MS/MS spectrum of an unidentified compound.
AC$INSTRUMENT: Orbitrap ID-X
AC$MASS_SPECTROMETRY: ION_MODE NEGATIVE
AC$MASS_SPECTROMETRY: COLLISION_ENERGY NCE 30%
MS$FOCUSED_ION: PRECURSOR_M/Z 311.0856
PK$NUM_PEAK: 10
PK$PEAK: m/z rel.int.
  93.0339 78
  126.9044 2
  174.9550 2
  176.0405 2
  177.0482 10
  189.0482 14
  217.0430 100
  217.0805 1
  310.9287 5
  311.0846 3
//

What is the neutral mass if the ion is [M-H]-? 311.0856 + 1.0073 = 312.0929 Da.
A 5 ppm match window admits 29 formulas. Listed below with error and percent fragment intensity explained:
C17H16N2O2S -1.2 ppm, 98%
C11H15F3N2O5 -1.4 ppm, 98%
C10H13FN8OS +3.7 ppm, 98%
The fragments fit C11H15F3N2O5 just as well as C17H16N2O2S, but the true formula is C17H16N2O2S (-1.2 ppm, RDBE 11).
Product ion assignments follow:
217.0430 C11H9N2OS-, loss of C6H6O
189.0482 C10H9N2S-, loss of C7H6O2
177.0482 C9H9N2S-, loss of C8H6O2
93.0339 C6H5O-, loss of C11H10N2OS
Putative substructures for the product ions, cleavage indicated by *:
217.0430 *C(=O)CSc1nc2cc(C)c(C)cc2[nH]1
189.0482 *CSc1nc2cc(C)c(C)cc2[nH]1
177.0482 *Sc1nc2cc(C)c(C)cc2[nH]1
93.0339 *c1ccc(O)cc1
Answer: 2-[(5,6-dimethyl-1H-benzimidazol-2-yl)sulfanyl]-1-(4-hydroxyphenyl)ethanone; C17H16N2O2S; Cc1cc2nc(SCC(=O)c3ccc(O)cc3)[nH]c2cc1C
